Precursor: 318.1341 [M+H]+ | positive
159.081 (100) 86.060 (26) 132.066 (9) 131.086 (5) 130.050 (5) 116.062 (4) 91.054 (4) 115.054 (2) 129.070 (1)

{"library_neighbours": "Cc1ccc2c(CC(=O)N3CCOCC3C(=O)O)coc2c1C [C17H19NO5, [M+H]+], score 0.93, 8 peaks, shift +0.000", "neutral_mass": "317.1263", "formula": "C17H19NO5", "fragments": "159.081 C11H11O+; 132.066 C5H10NO3+; 131.086 C10H11+; 130.050 C5H8NO3+; 86.060 C4H8NO+", "smiles": "N1(C(=O)Cc2coc3c(C)c(C)ccc23)CCOC(C(=O)O)C1", "instrument": "Bruker timsTOF Pro 2", "collision_energy": "40 eV", "ccs": "174.4"}
